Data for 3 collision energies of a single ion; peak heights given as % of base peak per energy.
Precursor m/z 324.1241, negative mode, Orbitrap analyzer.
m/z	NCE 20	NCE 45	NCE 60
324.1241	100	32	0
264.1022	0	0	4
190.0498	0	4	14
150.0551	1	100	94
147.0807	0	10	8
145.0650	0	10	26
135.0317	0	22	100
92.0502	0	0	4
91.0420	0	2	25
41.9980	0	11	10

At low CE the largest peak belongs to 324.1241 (C19H18NO4-); by high CE, 135.0317 (C7H5NO2-) is largest.
Adduct: [M-H]-
Formula: C19H19NO4
Smiles: O=C(CCc1ccc2c(c1)CCO2)Nc1ccc(C(=O)OC)cc1
Name: methyl 4-{[3-(2,3-dihydro-1-benzofuran-5-yl)propanoyl]amino}benzoate
